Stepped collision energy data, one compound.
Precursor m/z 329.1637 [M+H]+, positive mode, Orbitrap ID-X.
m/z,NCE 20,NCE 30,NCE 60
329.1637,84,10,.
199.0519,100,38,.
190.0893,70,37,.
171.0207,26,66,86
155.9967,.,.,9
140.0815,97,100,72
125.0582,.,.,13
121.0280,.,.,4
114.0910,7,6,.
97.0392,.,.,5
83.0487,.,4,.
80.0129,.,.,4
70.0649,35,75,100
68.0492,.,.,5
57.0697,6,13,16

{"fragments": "190.0893 C8H16NO2S+; 140.0815 C6H10N3O+; 125.0582 C5H7N3O+; 70.0649 C4H8N+; 57.0697 C4H9+", "formula": "C14H24N4O3S", "smiles": "CCCCS(=O)(=O)N1CCC(Oc2ccc(N(C)C)nn2)C1"}
